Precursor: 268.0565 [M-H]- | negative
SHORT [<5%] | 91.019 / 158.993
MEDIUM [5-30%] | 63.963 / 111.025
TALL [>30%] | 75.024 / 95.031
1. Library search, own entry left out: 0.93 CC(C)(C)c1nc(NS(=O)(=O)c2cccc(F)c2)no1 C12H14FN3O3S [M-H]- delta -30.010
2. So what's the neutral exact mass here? 269.0634
3. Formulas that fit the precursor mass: C11H12FN3O2S (+1.3 ppm), C8H10F3N3O4 (+5.3 ppm), C11H15N3OS2 (-7.0 ppm), C11H7N7O2 (-8.7 ppm), C11H9F2N3O3 (+9.6 ppm); 27 CHNOPSFCl formulas within 10 ppm
4. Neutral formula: C11H12FN3O2S
5. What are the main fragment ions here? 158.993 C6H4FO2S-; 95.031 C6H4F-; 75.024 C6H3-; 63.963 O2S-
6. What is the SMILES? Cc1n[nH]c(C)c1NS(=O)(=O)c1cccc(F)c1
7. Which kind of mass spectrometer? Bruker timsTOF Pro 2
8. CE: 60 eV
9. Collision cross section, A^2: 153.9
